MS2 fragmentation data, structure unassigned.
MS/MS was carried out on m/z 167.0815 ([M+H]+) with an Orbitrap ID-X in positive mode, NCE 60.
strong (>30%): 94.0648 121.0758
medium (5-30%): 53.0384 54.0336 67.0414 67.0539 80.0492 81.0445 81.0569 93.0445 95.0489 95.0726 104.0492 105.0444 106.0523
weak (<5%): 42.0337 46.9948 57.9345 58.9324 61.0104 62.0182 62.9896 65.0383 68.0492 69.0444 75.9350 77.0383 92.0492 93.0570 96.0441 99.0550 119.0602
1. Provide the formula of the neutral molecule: C8H10N2O2
2. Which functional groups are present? carboxylic acid, pyrazole
3. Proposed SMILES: O=C(O)C1CCCc2[nH]ncc21
4. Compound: 4,5,6,7-tetrahydro-1H-indazole-4-carboxylic acid
